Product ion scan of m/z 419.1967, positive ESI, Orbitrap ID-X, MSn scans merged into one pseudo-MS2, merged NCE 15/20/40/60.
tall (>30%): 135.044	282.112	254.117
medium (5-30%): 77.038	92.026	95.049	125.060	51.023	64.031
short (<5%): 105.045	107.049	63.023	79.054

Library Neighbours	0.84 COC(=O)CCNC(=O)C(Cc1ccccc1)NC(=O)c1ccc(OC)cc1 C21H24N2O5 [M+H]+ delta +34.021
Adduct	[M+H]+
Candidate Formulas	C16H28FN6O4P (+0.1 ppm), C25H26N2O4 (+0.4 ppm), C18H36Cl2O6 (+1.3 ppm), C19H35N2O2PS2 (+4.0 ppm), C18H37ClFO3PS (+4.9 ppm); 67 CHNOPSFCl formulas within 5 ppm
Formula	C25H26N2O4
Fragments	282.112 C17H16NO3+, 254.117 C16H16NO2+, 135.044 C8H7O2+
Smiles	CCOc1ccc(NC(=O)C(Cc2ccccc2)NC(=O)c2ccc(OC)cc2)cc1
